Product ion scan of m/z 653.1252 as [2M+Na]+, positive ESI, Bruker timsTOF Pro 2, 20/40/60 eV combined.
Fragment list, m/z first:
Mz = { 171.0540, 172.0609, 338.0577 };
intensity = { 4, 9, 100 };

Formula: C15H13N3O3S
